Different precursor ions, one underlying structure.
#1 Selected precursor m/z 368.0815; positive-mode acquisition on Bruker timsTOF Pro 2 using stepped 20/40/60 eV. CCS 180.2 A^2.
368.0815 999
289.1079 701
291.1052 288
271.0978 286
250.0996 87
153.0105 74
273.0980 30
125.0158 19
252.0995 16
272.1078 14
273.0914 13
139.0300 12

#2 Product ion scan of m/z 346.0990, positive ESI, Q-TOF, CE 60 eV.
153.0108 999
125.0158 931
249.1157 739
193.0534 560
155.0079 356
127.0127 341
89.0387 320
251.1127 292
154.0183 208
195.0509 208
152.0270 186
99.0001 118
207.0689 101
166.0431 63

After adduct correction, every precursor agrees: 345.0923 from 368.0815 as [M+Na]+, 345.0917 from 346.0990 as [M+H]+.
formula: C14H20ClN3O3S
fragments: from the [M+Na]+ precursor, 289.1079 C14H19ClN2NaO+; 271.0978 C14H17ClN2Na+; 250.0996 C14H17ClNO+; 153.0105 C8H6ClO+
smiles: Cc1ccc(C(=O)N2CCCCC2CNS(N)(=O)=O)c(Cl)c1
